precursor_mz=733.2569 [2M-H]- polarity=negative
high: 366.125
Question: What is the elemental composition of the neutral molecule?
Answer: C20H18FN3O3
Question: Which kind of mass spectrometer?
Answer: Bruker timsTOF Pro 2
Question: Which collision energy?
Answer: 20 eV
Question: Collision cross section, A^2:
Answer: 275.4
